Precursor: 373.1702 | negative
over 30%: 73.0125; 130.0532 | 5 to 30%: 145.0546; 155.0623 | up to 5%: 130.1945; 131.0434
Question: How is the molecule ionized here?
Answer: [M-H]-
Question: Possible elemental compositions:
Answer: C19H26N4O2S (-0.5 ppm), C13H31ClN4O4S (+5.4 ppm), C12H26F3N6O2P (-8.6 ppm); 79 CHNOPSFCl formulas within 10 ppm
Question: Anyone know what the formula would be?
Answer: C19H26N4O2S
Question: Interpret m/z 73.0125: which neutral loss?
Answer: C16H20N4O2
Question: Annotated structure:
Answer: CC1CN(C(=O)Nc2cnn(-c3ccccc3)c2C(C)C)CCS(=O)C1
Question: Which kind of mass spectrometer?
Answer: Bruker timsTOF Pro 2
Question: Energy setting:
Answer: 60 eV
Question: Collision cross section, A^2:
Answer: 205.6
